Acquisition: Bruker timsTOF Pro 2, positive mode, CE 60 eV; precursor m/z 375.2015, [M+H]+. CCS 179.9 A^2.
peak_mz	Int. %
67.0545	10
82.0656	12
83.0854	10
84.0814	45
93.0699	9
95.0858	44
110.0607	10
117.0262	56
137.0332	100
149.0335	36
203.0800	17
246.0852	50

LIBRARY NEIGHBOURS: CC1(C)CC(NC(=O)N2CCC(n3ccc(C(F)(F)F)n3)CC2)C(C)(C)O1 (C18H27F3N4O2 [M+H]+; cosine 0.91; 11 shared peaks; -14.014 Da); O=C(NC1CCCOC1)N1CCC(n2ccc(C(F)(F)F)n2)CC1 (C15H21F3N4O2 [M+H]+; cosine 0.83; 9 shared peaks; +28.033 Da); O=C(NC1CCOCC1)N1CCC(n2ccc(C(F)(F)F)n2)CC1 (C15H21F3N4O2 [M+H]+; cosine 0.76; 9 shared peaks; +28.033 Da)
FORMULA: C17H25F3N4O2
DIAGNOSTIC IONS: 84.0814 = tetrahydropyridinium (piperidine type)
GROUPS: urea, piperidine, pyrazole, trifluoromethyl
SMILES: CC1(C)CC(NC(=O)N2CCC(n3ccc(C(F)(F)F)n3)CC2)CCO1
